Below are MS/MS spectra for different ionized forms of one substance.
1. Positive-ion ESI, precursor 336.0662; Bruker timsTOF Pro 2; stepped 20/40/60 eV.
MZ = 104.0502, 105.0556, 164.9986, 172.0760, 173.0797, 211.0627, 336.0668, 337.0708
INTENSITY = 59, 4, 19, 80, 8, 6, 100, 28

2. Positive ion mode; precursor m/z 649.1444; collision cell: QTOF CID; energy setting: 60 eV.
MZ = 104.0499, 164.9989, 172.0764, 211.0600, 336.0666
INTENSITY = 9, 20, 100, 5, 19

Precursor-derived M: 313.0770 from 336.0662 as [M+Na]+, 313.0776 from 649.1444 as [2M+Na]+.
1. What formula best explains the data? C17H15NO3S
2. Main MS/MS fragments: from the [M+Na]+ precursor, 172.0760 C11H10NO+, 164.9986 C6H6NaO2S+
3. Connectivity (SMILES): S(=O)(=O)(Cc1nc(-c2ccccc2)oc1C)c1ccccc1
